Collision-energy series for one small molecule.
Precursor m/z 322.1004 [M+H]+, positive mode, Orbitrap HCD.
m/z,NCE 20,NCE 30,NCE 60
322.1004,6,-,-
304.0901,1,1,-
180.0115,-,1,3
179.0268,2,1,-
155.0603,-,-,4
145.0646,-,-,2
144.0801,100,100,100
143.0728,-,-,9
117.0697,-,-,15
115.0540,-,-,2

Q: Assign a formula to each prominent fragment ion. 144.0801 C10H10N+. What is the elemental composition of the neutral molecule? C18H15N3OS. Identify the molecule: N-[2-(1H-indol-3-yl)ethyl]-1,3-benzothiazole-2-carboxamide. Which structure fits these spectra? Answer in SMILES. O=C(NCCc1c[nH]c2ccccc12)c1nc2ccccc2s1.
